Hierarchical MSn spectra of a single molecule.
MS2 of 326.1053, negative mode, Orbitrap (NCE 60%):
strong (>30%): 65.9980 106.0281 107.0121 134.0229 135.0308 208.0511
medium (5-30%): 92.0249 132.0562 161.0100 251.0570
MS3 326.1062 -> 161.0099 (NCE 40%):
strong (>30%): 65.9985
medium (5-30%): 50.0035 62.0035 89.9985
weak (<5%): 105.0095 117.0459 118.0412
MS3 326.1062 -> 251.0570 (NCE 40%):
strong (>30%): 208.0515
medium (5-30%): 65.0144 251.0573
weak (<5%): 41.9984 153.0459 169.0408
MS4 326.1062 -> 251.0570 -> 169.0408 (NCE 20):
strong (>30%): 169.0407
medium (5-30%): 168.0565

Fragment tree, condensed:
C16H13FN5O2- -(C10H12FN)-> C6HN4O2-
C16H13FN5O2- -(C3H6FN)-> C13H7N4O2-
ADDUCT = [M-H]-
FORMULA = C16H14FN5O2
SMILES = O=C(c1[nH]nc2c(=O)[nH]cnc12)N(Cc1ccccc1F)C1CC1
